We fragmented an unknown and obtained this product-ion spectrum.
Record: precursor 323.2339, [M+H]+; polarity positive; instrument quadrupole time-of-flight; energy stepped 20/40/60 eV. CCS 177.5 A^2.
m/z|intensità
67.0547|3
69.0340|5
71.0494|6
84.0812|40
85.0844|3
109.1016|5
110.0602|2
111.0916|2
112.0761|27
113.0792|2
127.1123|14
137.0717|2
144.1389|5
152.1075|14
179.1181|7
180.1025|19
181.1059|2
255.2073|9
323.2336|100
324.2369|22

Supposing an [M+H]+ ion, M works out to 323.2339 - 1.0073 = 322.2266 Da.
We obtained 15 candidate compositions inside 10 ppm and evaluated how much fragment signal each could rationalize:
C11H30N8OS +0.9 ppm, 71%
C18H30N2O3 +3.0 ppm, 85%
C12H31N6O2P +6.2 ppm, 61%
C18H30N2O3 accounts for the largest share of fragment intensity and is selected (+3.0 ppm, RDBE 5).
Fragment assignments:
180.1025 C10H14NO2+, loss of C8H17NO
152.1075 C9H14NO+, loss of C9H17NO2
127.1123 C8H15O+, loss of C10H16N2O2
112.0761 C6H10NO+, loss of C12H21NO2
84.0812 C5H10N+, loss of C13H21NO3; tetrahydropyridinium (piperidine type)
The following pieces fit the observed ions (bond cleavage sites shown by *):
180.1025 *C(=O)C1CCCN(C(=O)C2CC2)C1
152.1075 *C1CCCN(C(=O)C2CC2)C1
127.1123 *C(C)CCC1CCCO1
84.0812 *C1CCCN(*)C1
Final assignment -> 1-cyclopropanecarbonyl-N-[4-(oxolan-2-yl)butan-2-yl]piperidine-3-carboxamide, C18H30N2O3, CC(CCC1CCCO1)NC(=O)C1CCCN(C(=O)C2CC2)C1
